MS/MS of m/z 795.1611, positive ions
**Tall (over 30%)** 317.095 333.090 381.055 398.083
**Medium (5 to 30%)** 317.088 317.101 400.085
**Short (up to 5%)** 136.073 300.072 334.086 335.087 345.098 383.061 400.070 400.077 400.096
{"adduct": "[2M+H]+", "formula": "C16H19N3O5S2", "fragments": "317.095 C16H17N2O3S+", "smiles": "Cc1cc(CNC(=O)c2ccc(S(N)(=O)=O)c(C)c2)ccc1S(N)(=O)=O", "instrument": "Bruker timsTOF Pro 2", "collision_energy": "40 eV", "ccs": "254.5"}
